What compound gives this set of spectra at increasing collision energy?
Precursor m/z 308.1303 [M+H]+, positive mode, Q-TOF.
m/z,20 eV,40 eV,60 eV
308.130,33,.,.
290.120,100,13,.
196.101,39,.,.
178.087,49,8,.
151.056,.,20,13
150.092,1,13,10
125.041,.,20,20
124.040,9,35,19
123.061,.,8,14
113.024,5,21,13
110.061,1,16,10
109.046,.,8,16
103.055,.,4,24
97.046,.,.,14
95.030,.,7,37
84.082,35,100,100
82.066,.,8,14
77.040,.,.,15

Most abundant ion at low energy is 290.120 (C16H17FNO3+); at high energy it is 84.082 (C5H10N+).
FRAGMENTS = 290.120 C16H17FNO3+, 151.056 C9H8FO+, 150.092 C9H12NO+, 125.041 C7H6FO+, 123.061 C8H8F+, 113.024 C5H5O3+, 109.046 C7H6F+, 97.046 C6H6F+
FORMULA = C16H18FNO4
SMILES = OC(=O)C1CC1C(=O)N1CCC(Oc2ccc(F)cc2)CC1
NAME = 2-[4-(4-fluorophenoxy)piperidine-1-carbonyl]cyclopropane-1-carboxylic acid
